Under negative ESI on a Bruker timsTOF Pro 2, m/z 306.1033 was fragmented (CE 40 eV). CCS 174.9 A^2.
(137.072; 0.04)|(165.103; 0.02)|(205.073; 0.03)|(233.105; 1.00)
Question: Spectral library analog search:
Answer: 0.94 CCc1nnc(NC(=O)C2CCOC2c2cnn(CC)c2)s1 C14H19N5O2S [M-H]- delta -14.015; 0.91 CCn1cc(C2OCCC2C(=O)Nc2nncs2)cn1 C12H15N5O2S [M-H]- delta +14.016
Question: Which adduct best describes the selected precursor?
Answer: [M-H]-
Question: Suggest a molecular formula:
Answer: C13H17N5O2S
Question: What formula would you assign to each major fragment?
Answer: 137.072 C7H9N2O-
Question: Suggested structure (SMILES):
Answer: CCn1cc(C2OCCC2C(=O)Nc2nnc(C)s2)cn1
Question: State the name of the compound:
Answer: (2S,3S)-2-(1-ethyl-1H-pyrazol-4-yl)-N-(5-methyl-1,3,4-thiadiazol-2-yl)oxolane-3-carboxamide
